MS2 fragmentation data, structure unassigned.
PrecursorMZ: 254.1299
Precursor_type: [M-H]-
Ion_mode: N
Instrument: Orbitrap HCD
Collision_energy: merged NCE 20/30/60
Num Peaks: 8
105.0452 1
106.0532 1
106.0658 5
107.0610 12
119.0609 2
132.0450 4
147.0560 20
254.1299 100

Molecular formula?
C15H17N3O
Does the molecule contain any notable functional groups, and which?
amide; benzene ring; imidazole
Elucidated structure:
Cc1ccccc1NC(=O)Cn1ccnc1C1CC1
